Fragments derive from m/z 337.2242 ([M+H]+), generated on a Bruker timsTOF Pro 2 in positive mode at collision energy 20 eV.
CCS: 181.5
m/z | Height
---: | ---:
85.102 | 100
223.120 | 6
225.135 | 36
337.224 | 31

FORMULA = C17H28N4O3
GROUPS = ester; amide; piperidine
SMILES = CCOC(=O)c1nc(C2CCN(C(=O)C(C)(C)C(C)C)CC2)n[nH]1
